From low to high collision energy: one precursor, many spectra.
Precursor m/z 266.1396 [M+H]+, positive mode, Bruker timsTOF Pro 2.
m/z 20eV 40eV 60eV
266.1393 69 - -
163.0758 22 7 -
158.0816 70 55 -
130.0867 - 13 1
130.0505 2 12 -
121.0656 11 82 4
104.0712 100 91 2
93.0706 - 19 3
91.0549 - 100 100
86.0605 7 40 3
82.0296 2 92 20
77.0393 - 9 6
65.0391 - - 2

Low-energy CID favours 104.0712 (C4H10NO2+), whereas high-energy CID favours 91.0549 (C7H7+).
1. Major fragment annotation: 163.0758 C10H11O2+, 158.0816 C7H12NO3+, 130.0867 C6H12NO2+, 130.0505 C5H8NO3+, 121.0656 C8H9O+, 104.0712 C4H10NO2+, 93.0706 C7H9+, 91.0549 C7H7+
2. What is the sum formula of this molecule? C14H19NO4
3. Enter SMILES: O(CCC(=O)N1CC(O)(CO)C1)c1cccc(C)c1
